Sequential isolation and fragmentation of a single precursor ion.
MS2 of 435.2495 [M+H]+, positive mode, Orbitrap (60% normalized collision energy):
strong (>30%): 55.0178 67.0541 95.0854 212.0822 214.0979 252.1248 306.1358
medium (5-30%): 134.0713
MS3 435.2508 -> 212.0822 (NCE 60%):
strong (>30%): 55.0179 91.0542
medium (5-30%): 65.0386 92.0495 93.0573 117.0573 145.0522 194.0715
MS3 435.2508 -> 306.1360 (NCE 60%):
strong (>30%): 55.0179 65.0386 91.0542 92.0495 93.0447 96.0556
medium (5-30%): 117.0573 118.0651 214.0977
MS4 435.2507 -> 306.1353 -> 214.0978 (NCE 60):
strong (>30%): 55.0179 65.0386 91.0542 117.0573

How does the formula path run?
C24H31N6O2+ -(C12H21N3O)-> C12H10N3O+
C24H31N6O2+ -(C7H15NO)-> C17H16N5O+ -(C5H4N2)-> C12H12N3O+
Proposed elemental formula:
C24H30N6O2
Report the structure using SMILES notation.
C=CC(=O)Nc1cccc(Nc2cc(N3CCCCC3CCO)nc3c(CC)cnn23)c1
Name:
CDK12-IN-E9
